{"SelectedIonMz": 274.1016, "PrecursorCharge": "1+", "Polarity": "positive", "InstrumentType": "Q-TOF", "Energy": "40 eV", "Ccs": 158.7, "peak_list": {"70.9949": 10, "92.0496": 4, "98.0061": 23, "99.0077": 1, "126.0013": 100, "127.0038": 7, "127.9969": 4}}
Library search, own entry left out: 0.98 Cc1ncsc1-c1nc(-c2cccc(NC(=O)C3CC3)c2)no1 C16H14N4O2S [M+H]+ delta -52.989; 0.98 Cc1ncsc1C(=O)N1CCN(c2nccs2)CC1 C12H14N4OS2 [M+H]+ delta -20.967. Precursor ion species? [M+H]+. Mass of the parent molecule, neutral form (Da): 273.0936. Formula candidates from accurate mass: C9H18F2NO4P (+0.6 ppm), C14H15N3OS (+2.7 ppm), C8H17F2N3O3S (-5.7 ppm), C16H13F2NO (-8.0 ppm), C6H14ClF2N7O (+9.8 ppm); 28 CHNOPSFCl formulas within 10 ppm. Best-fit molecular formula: C14H15N3OS. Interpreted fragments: 126.0013 C5H4NOS+, 98.0061 C4H4NS+, 92.0496 C6H6N+. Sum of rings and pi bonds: 9. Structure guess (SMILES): Cc1ncsc1C(=O)N(Cc1ccccn1)C1CC1.
